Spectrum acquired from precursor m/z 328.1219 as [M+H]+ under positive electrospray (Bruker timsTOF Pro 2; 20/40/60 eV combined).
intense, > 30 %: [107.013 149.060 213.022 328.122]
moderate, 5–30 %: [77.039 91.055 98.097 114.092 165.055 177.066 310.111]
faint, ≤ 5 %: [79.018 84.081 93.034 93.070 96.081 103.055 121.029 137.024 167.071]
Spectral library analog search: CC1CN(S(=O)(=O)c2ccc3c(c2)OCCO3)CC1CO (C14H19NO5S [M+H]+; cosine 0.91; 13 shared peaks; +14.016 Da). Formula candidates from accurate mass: C15H21NO5S (+1.8 ppm), C16H17N5OS (-2.3 ppm), C18H18ClN3O (+2.4 ppm), C15H22ClN3OS (-7.9 ppm); 49 CHNOPSFCl formulas within 10 ppm. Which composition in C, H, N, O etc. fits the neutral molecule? C15H21NO5S. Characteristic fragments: 77.039 = phenyl. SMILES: CC1CN(S(=O)(=O)c2ccc3c(c2)OCCCO3)CC1CO.
